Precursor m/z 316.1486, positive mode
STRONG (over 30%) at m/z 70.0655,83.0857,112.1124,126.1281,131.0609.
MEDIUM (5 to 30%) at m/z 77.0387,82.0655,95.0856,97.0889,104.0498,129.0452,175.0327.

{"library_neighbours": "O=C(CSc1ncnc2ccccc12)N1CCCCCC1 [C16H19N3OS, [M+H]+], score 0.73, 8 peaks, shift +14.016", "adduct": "[M+H]+", "candidate_formulas": "C9H23ClFN7S (+1.6 ppm), C17H21N3OS (+2.5 ppm), C18H22NO2P (+8.0 ppm); 35 CHNOPSFCl formulas within 10 ppm", "formula": "C17H21N3OS", "precursor_ion": "C17H22N3OS+", "fragments": "131.0609 C8H7N2+; 126.1281 C8H16N+; 112.1124 C7H14N+; 83.0857 C6H11+; 70.0655 C4H8N+", "smiles": "CC1CC(C)CN(C(=O)CSc2ncnc3ccccc23)C1", "instrument": "Bruker timsTOF Pro 2", "collision_energy": "60 eV", "ccs": "179.4"}
